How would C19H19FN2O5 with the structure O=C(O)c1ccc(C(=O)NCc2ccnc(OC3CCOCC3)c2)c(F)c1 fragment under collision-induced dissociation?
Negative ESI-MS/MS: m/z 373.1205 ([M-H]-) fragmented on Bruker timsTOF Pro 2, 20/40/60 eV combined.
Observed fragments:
+++ [30-100%] at m/z 225.067, 373.121, 117.022, 329.130, 245.073, 309.124.
++ [5-30%] at m/z 224.059, 89.026, 197.071, 233.092, 149.035, 119.024.
